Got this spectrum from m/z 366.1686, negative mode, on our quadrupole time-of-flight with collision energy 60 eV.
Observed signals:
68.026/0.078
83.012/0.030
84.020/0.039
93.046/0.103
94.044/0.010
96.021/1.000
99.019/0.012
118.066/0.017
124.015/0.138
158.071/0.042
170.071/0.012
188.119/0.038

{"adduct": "[M-H]-", "neutral_mass": "367.1757", "formula": "C18H21N7O2", "groups": "amide, pyridine, pyrazole", "smiles": "n1ccc(-n2ncc3c2CC(C)(C)CN(C(=O)Cn2cn[nH]c2=O)C3)cc1"}
